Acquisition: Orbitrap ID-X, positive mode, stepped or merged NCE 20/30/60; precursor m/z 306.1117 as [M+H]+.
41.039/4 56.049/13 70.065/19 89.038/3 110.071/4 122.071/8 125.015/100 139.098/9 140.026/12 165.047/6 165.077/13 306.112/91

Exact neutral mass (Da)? 305.1043
Formulas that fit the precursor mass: C14H16ClN5O (+0.3 ppm), C11H17ClFN5O2 (-3.5 ppm), C8H20FN3O6S (-4.1 ppm); 23 CHNOPSFCl formulas within 5 ppm
Proposed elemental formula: C14H16ClN5O
Structure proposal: O=C(NCc1ccc(Cl)cc1)N1CC(Cn2ccnn2)C1
